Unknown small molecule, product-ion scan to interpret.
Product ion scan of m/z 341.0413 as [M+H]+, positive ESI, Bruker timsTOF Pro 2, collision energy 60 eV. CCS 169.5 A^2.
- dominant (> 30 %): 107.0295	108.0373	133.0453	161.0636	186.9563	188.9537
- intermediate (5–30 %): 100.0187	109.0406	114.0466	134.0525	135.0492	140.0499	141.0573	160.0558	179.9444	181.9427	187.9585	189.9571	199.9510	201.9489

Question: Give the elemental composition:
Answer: C13H14BrFN4O
Question: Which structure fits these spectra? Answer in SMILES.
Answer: CC(=O)N(C)Cc1cn(Cc2cc(Br)ccc2F)nn1
